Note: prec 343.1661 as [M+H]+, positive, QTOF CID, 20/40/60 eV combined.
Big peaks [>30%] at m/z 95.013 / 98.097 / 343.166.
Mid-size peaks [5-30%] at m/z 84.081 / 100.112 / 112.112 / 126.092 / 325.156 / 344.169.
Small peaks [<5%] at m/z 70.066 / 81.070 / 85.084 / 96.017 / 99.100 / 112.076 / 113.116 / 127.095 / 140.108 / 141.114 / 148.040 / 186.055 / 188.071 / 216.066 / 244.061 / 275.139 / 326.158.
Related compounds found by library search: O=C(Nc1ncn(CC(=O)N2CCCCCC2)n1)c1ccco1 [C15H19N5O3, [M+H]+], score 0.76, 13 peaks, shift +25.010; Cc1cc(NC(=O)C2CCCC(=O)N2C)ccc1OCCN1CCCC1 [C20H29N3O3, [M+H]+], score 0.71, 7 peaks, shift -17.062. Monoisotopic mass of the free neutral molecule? 342.1580. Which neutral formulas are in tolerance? C19H22N2O4 (+2.5 ppm), C9H23FN8O3S (-2.8 ppm), C14H28F2N2OS2 (-6.7 ppm), C17H21F3N2O2 (+9.7 ppm); 56 CHNOPSFCl formulas within 10 ppm. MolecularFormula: C19H22N2O4. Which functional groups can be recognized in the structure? amide; benzene ring; furan. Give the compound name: N-{3-[2-(azepan-1-yl)-2-oxoethoxy]phenyl}furan-2-carboxamide. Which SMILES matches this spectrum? O=C(Nc1cccc(OCC(=O)N2CCCCCC2)c1)c1ccco1.
